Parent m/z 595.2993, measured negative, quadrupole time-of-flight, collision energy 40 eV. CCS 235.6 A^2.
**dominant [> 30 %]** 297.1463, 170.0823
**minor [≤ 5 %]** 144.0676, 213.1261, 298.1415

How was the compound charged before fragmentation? [2M-H]-. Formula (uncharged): C14H22N2O5. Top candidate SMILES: O=C(O)CC1CN(C(=O)CN2CCCCCC2=O)CCO1. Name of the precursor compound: 2-{4-[2-(2-oxoazepan-1-yl)acetyl]morpholin-2-yl}acetic acid.
